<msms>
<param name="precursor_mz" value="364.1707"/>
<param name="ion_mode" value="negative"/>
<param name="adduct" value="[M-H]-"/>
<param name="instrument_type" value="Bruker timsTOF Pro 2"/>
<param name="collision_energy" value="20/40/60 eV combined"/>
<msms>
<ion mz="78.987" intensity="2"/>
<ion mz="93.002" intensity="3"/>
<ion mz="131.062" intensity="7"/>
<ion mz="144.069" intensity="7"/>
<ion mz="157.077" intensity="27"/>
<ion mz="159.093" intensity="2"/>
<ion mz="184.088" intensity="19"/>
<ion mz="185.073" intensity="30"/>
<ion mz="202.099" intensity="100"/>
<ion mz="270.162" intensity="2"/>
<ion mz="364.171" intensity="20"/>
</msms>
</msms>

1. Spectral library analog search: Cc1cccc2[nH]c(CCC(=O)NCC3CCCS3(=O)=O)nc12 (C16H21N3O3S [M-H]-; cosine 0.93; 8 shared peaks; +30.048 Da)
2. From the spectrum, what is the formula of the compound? C18H27N3O3S
3. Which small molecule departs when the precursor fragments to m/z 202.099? C7H14O2S
4. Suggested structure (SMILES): Cc1cccc2[nH]c(CCC(=O)NC(CC(C)C)CS(C)(=O)=O)nc12
